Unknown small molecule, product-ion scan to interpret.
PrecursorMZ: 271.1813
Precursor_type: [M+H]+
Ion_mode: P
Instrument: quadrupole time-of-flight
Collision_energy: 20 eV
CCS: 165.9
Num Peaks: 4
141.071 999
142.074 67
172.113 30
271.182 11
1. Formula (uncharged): C17H22N2O
2. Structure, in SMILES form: CC(C)C(N)C(=O)N(C)Cc1cccc2ccccc12
